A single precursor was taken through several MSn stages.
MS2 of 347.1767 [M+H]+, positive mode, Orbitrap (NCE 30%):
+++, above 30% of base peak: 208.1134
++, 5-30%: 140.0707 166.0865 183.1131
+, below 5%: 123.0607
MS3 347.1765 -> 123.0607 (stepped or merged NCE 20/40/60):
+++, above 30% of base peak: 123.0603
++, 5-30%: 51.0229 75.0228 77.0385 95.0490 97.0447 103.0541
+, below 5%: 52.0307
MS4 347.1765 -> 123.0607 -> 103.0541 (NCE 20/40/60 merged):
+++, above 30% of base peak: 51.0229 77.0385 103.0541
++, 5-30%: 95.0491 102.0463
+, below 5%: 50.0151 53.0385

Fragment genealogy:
C19H24FN2O3+ -(C11H16N2O3)-> C8H8F+ -(FH)-> C8H7+
Question: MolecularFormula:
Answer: C19H23FN2O3
Question: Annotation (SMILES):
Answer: COc1cc(C)n(CCNC(=O)CCc2ccc(F)c(C)c2)c(=O)c1
